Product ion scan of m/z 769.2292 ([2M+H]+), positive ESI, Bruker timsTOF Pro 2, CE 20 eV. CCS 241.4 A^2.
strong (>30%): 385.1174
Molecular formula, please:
C23H16N2O4
